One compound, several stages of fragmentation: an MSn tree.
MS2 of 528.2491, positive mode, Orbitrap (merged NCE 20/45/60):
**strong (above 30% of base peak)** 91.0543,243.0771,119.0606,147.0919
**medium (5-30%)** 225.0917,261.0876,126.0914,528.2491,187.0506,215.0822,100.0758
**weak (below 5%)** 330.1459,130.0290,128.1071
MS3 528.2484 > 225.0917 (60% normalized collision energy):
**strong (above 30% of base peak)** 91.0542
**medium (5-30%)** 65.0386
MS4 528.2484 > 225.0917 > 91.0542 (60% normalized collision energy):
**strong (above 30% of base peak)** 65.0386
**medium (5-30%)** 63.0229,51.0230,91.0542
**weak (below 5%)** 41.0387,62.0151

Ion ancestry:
C31H34N3O5+ -(C16H21N3O3)-> C15H13O2+ -(C8H6O2)-> C7H7+
ADDUCT	[M+H]+
FORMULA	C31H33N3O5
SMILES	O(Cc1ccccc1)c1ccc(C(O)=C2C(=O)C(=O)N(CCCN3CCOCC3)C2c2ccncc2)cc1C
